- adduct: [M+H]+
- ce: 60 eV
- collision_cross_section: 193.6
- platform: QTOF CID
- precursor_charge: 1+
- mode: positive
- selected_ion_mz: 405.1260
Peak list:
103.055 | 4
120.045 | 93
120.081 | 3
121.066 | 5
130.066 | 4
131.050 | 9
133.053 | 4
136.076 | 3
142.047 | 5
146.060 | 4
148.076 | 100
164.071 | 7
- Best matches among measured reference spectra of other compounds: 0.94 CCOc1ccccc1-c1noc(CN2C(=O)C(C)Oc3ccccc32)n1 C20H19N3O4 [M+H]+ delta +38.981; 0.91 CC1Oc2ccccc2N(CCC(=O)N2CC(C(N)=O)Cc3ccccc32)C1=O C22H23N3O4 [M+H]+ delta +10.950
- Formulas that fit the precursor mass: C20H18F2N2O5 (+0.9 ppm), C15H19ClF2N6O3 (+3.0 ppm), C14H27F2N2O3PS2 (+4.6 ppm), C12H20N8O6S (-9.7 ppm); 190 CHNOPSFCl formulas within 10 ppm
- Determine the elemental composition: C20H18F2N2O5
- Write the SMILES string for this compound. CC1Oc2ccccc2N(CCC(=O)NC(C(=O)O)c2ccc(F)cc2F)C1=O
